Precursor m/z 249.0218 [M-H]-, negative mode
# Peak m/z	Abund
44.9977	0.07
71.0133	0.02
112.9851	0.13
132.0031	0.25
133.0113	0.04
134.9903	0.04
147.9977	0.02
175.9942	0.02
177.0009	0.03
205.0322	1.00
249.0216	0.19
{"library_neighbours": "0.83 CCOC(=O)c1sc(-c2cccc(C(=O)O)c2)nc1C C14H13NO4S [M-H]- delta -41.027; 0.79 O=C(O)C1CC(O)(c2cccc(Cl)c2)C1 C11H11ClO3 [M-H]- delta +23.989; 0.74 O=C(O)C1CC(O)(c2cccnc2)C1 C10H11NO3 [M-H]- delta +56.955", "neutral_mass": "250.0300", "formula": "C12H10O4S", "fragments": "205.0322 C11H9O2S-, 177.0009 C9H5O2S-, 133.0113 C8H5S-, 132.0031 C8H4S-, 44.9977 CHO2-", "neutral_losses": "CO2 (carbon dioxide) to 205.0322", "smiles": "c1(C(=O)OCC)cc2ccc(C(=O)O)cc2s1", "name": "BENZO[B]THIOPHENE-2,6-DICARBOXYLIC ACID 2-ETHYL ESTER", "instrument": "Orbitrap ID-X", "collision_energy": "merged NCE 20/30/60"}
